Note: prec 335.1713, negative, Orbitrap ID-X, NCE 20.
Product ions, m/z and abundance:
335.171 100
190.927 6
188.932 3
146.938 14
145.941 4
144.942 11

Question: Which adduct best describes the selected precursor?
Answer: [M-H]-
Question: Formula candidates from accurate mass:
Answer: C11H24F4N4O3 (+0.4 ppm), C15H27F2N2O2P (+2.2 ppm), C16H24N4O4 (-3.5 ppm), C14H23F3N4O2 (+3.8 ppm), C12H20N10O2 (+4.5 ppm); 15 CHNOPSFCl formulas within 5 ppm
Question: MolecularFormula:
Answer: C16H24N4O4
Question: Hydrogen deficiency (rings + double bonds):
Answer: 7
